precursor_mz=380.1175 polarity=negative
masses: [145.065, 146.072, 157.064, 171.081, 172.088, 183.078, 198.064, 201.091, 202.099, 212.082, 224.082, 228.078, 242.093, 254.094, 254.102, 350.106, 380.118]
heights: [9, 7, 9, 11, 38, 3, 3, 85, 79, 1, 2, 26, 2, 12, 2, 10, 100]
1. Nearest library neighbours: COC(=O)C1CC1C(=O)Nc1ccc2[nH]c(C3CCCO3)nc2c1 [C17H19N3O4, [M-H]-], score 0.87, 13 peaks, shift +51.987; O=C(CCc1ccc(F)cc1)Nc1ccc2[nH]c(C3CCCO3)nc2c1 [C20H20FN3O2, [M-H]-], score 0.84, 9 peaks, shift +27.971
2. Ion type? [M-H]-
3. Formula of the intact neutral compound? C21H20ClN3O2
4. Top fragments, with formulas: 350.106 C20H17ClN3O-; 254.094 C14H12N3O2-; 228.078 C12H10N3O2-; 202.099 C11H12N3O-; 172.088 C10H10N3-
5. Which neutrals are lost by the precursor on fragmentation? CH2O (formaldehyde) to 350.106
6. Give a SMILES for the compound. O=C(Nc1ccc2[nH]c(C3CCCO3)nc2c1)C1CC1c1ccccc1Cl
7. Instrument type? Bruker timsTOF Pro 2
8. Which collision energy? 40 eV
9. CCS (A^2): 192.6
